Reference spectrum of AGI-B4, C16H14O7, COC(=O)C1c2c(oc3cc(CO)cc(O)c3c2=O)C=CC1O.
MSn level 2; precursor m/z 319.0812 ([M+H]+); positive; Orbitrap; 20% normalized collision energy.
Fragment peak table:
| 151.0754 | 6 |
| 193.0860 | 9 |
| 257.0808 | 3 | "C15H13O4+"
| 259.0602 | 100 | "C14H11O5+"
| 287.0556 | 19 | "C15H11O6+"
| 319.0809 | 9 | "C16H15O7+"
